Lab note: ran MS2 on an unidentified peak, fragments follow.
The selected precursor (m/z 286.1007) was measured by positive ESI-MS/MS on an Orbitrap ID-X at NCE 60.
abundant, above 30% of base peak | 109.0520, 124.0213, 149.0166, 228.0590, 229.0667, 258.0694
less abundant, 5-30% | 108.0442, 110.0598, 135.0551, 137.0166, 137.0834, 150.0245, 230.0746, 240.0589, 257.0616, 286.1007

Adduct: [M+H]+
Neutral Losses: C2H4 (ethylene) to 258.0694
Formula: C15H15N3OS
Smiles: CCOc1ccc(Nc2ncnc3sc(C)cc23)cc1
